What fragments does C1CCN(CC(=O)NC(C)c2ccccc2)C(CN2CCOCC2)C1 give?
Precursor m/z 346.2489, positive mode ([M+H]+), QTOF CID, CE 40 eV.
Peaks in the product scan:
79.0543 4
81.0699 4
98.0965 11
100.0757 3
101.0712 4
105.0701 73
110.0967 100
112.1124 8
126.0918 21
138.0916 4
155.1185 71
197.1660 3
259.1806 15
Ion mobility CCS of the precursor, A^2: 182.5
